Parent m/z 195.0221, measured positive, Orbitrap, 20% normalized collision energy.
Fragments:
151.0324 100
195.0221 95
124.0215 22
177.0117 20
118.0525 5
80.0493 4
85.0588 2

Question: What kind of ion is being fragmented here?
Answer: [M+H]+
Question: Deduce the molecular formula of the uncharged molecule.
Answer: C8H6N2O2S
Question: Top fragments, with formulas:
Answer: 177.0117 C8H5N2OS+; 151.0324 C7H7N2S+
Question: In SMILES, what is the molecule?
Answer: O=C(O)c1ccc(-c2ccn[nH]2)s1
